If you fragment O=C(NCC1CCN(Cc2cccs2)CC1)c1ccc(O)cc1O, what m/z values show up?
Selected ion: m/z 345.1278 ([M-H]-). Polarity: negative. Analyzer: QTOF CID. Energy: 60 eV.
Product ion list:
LOW: 137.024 [C7H5O3-]; 178.049 [C9H8NO3-]; 191.062; 229.098 [C13H13N2O2-]; 261.123 [C14H17N2O3-]. MID: 67.019 [C4H3O-]; 91.019 [C6H3O-]; 134.023 [C7H4NO2-]; 136.016 [C7H4O3-]; 152.035 [C7H6NO3-]; 164.035 [C8H6NO3-]; 165.043 [C8H7NO3-]; 204.066 [C11H10NO3-]; 206.083 [C11H12NO3-]; 219.077 [C11H11N2O3-]. HIGH: 108.022 [C6H4O2-]; 109.029 [C6H5O2-]; 135.008 [C7H3O3-]; 192.067 [C10H10NO3-]; 247.109 [C13H15N2O3-].
CCS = 191.8
